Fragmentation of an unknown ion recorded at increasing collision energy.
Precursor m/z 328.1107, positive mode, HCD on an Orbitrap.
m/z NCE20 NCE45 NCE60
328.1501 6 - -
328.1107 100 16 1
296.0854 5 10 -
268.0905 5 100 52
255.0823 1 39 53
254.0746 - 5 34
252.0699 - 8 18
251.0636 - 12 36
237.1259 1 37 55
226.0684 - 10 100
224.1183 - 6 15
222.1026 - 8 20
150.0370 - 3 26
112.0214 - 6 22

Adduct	[M+H]+
Fragments	268.0905 C15H14N3S+; 254.0746 C14H12N3S+; 251.0636 C15H11N2S+; 224.1183 C14H14N3+; 222.1026 C14H12N3+
Formula	C17H17N3O2S
Smiles	COC(=O)CSc1cc(C)nc2c(-c3ccccc3)c(C)nn12
